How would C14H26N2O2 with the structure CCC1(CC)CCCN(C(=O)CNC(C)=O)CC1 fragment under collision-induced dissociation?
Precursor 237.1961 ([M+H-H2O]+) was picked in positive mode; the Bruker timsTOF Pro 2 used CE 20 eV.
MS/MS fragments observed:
MAJOR: 237.196 [C14H25N2O+],196.170 [C12H22NO+],154.160 [C10H20N+]. MODERATE: 168.175 [C11H22N+]. MINOR: 197.168,98.095 [C6H12N+].
CCS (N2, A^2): 155.2
